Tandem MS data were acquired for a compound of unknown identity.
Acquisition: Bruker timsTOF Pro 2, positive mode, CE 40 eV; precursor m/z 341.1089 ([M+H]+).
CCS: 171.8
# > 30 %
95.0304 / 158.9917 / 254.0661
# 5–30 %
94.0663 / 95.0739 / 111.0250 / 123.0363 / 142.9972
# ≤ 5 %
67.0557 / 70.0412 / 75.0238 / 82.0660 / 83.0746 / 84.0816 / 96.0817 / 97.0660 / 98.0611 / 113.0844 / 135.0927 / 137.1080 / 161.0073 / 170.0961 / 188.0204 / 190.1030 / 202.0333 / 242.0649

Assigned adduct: [M+H]+. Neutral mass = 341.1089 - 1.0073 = 340.1016 Da.
Mass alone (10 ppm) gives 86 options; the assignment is C14H17FN4O3S, error +3.2 ppm, RDBE 8.
Explaining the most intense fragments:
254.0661 C12H13FNO2S+, loss of C2H5N3O
202.0333 C8H9FNO2S+, loss of C6H9N3O
158.9917 C6H4FO2S+, loss of C8H14N4O
142.9972 C6H4FOS+, loss of C8H14N4O2
96.0817 C6H10N+, loss of C8H8FN3O3S
95.0304 C6H4F+, loss of C8H14N4O3S
83.0746 C5H9N+, loss of C9H9FN3O3S
82.0660 C5H8N+, loss of C9H10FN3O3S
70.0412 C2H4N3+, loss of C12H14FNO3S
For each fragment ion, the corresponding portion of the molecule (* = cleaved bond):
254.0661 *CC1(*)CCCN(S(=O)(=O)c2ccccc2F)C1
158.9917 *S(=O)(=O)c1ccccc1F
95.0304 *c1ccccc1F
70.0412 *n1ccnn1
The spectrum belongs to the C14H17FN4O3S compound O=S(=O)(c1ccccc1F)N1CCCC(O)(Cn2ccnn2)C1.
